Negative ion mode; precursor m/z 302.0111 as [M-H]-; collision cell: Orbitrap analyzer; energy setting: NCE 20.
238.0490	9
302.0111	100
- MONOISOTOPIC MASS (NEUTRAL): 303.0177
- Which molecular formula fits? C12H8F3NO3S
- Which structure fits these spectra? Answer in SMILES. O=S(=O)(c1cccc(C(F)(F)F)c1)c1ccc(O)cn1
